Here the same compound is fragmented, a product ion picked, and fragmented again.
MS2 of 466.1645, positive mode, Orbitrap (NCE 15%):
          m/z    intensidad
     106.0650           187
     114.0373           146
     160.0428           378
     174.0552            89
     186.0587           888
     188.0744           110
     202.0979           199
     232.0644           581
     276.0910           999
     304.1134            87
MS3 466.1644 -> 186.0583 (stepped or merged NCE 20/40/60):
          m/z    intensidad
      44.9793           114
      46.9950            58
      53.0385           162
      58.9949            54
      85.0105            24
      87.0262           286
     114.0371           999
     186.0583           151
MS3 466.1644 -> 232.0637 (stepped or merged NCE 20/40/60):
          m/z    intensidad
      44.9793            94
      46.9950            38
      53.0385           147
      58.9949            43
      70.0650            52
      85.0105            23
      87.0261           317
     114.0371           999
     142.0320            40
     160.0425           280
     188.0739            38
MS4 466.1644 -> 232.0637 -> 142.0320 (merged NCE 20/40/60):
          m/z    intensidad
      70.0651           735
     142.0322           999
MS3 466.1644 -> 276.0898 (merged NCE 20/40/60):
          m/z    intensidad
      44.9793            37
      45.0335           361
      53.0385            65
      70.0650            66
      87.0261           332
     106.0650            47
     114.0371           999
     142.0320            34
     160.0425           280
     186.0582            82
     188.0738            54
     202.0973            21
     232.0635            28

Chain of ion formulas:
C21H28N3O7S+ -(C13H16N2O5)-> C8H12NO2S+
C21H28N3O7S+ -(C12H14N2O3)-> C9H14NO4S+ -(C3H6O3)-> C6H8NOS+
C21H28N3O7S+ -(C10H10N2O2)-> C11H18NO5S+
Question: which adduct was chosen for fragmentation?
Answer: [M+H]+
Question: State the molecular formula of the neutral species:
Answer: C21H27N3O7S
Question: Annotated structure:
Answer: CCOC(=O)OC(C)OC(=O)C1N2C(=O)C(NC(=O)C(N)c3ccccc3)C2SC1(C)C
Question: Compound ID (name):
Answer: bacampicillin
